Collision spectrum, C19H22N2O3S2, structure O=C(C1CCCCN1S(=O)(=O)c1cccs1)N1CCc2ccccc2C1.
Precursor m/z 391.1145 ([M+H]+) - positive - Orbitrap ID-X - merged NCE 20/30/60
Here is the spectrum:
strong (>30%): 146.957 230.030
medium (5-30%): 98.990 391.115
weak (<5%): 134.096 149.023 166.068
